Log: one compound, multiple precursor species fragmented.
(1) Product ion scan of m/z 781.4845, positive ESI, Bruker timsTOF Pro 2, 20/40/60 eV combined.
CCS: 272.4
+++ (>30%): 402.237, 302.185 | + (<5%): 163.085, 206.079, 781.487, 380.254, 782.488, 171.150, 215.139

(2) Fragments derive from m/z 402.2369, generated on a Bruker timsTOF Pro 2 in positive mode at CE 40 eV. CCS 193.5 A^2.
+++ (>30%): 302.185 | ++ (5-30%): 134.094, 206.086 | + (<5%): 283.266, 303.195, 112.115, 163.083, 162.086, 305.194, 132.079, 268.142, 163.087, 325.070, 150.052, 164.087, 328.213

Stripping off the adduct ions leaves 379.2476 from 781.4845 as [2M+Na]+, 379.2477 from 402.2369 as [M+Na]+.
FORMULA: C20H33N3O4
FRAGMENTS: from the [2M+Na]+ precursor, 402.237 C20H33N3NaO4+; 302.185 C15H25N3NaO2+; 206.079 C9H13NNaO3+; 163.085 C7H12N2NaO+
SMILES: Cc1noc(C)c1CN(C)C(=O)C1(NC(=O)OC(C)(C)C)CCC(C)CC1
